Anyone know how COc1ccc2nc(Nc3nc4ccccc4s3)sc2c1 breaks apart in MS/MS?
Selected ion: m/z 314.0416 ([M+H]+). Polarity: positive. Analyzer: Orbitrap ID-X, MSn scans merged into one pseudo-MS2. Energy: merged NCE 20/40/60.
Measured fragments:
53.0385 : 45 / 67.0415 : 97 / 80.0494 : 146 / 111.0136 : 114 / 124.0214 : 115 / 154.0320 : 55 / 211.0325 : 75 / 239.0273 : 133 / 254.0508 : 115 / 271.0233 : 273 / 299.0183 : 237 / 314.0414 : 1000
